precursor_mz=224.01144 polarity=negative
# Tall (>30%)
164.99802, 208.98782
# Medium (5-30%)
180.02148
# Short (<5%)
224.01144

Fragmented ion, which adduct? [M-H]-. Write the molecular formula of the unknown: C10H8ClNO3. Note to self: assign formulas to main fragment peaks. 208.98782 C9H4ClNO3-; 180.02148 C9H7ClNO-; 164.99802 C8H4ClNO-. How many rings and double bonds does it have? 7. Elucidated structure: COc1cc2c(C(=O)O)c[nH]c2cc1Cl. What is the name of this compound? 6-chloro-5-methoxy-1H-indole-3-carboxylic acid. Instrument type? Orbitrap ID-X. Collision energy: 30% (normalized).
